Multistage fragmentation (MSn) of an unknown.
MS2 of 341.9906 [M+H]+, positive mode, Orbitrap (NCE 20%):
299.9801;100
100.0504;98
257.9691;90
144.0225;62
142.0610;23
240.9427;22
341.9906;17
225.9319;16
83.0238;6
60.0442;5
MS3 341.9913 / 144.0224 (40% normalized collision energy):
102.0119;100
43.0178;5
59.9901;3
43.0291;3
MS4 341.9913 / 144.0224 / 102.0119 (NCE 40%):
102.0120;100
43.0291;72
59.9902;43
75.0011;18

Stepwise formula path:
C12H13BrN3O2S+, minus C8H7BrO gives C4H6N3OS+, minus C2H2O gives C2H4N3S+
Formula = C12H12BrN3O2S
Smiles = CC(=O)NC1=NN(C(C)=O)C(c2ccc(Br)cc2)S1
